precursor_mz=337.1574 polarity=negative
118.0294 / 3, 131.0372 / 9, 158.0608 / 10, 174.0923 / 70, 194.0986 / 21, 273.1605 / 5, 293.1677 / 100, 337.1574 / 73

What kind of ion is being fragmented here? [M-H]-. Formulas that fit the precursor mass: C18H27O4P (-0.1 ppm), C17H23FN2O4 (+1.5 ppm), C12H23F5N2O3 (+5.3 ppm), C14H27FN2O4S (-8.5 ppm), C14H24F6O2 (-10.0 ppm); 43 CHNOPSFCl formulas within 10 ppm. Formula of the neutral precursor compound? C17H23FN2O4. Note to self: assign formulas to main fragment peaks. 293.1677 C16H22FN2O2-, 194.0986 C11H13FNO-, 174.0923 C11H12NO-. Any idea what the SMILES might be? CC(C)CC(=O)Nc1ccc(C(=O)NC(C(=O)O)C(C)C)cc1F. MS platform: Bruker timsTOF Pro 2. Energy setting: stepped 20/40/60 eV. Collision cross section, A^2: 193.8.
